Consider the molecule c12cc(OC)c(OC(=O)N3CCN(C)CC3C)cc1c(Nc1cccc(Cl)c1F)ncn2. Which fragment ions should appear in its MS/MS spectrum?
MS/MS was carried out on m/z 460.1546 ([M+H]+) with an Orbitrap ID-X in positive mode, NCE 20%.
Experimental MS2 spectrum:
large (over 30%) at m/z 460.1548, 141.1018.
medium (5 to 30%) at m/z 119.0851.
small (up to 5%) at m/z 155.1172.
